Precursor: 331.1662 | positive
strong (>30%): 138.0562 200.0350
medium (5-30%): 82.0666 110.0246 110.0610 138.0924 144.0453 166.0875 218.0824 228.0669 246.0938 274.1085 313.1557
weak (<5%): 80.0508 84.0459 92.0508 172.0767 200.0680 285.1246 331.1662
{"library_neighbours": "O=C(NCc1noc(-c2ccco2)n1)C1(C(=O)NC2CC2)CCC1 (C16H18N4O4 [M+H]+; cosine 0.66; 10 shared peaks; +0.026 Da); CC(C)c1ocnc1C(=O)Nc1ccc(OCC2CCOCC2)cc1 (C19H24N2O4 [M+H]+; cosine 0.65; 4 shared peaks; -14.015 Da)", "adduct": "[M+H]+", "candidate_formulas": "C11H19F5N6 (-0.6 ppm), C18H22N2O4 (+2.9 ppm), C15H26ClF3O2 (+4.8 ppm), C14H28ClFO5 (-6.1 ppm), C15H23F5O2 (-8.8 ppm); 47 CHNOPSFCl formulas within 10 ppm", "formula": "C18H22N2O4", "fragments": "274.1085 C15H16NO4+; 166.0875 C9H12NO2+; 138.0562 C7H8NO2+; 110.0610 C6H8NO+; 82.0666 C5H8N+", "rdbe": "9", "smiles": "CCOC(=O)c1cccc(NC(=O)C2(C(=O)NC3CC3)CCC2)c1", "instrument": "Bruker timsTOF Pro 2", "collision_energy": "20/40/60 eV combined", "ccs": "187.3"}
